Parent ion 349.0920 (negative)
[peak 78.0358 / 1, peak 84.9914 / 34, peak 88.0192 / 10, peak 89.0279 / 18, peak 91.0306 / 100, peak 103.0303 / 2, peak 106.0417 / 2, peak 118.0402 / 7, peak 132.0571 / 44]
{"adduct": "[M-H]-", "formula": "C16H13F3N4O2", "fragments": "132.0571 C7H6N3-, 118.0402 C6H4N3-, 84.9914 CF3O-", "smiles": "Cc1nnc2ccc(C(=O)NCc3ccc(OC(F)(F)F)cc3)cn12", "instrument": "Bruker timsTOF Pro 2", "collision_energy": "60 eV", "ccs": "183.4"}
